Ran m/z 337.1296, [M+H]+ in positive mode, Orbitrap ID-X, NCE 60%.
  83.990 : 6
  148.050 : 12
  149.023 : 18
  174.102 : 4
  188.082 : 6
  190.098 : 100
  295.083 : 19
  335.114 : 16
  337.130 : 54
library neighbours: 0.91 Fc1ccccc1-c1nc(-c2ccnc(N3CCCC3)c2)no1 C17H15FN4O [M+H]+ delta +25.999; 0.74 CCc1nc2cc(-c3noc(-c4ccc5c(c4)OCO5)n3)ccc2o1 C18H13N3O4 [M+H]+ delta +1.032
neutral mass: 336.1222
formula: C18H16N4O3
smiles: c1cc(-c2noc(-c3ccc4c(c3)OCO4)n2)cc(N2CCCC2)n1
name: 4-[5-(2H-1,3-BENZODIOXOL-5-YL)-1,2,4-OXADIAZOL-3-YL]-2-(PYRROLIDIN-1-YL)PYRIDINE
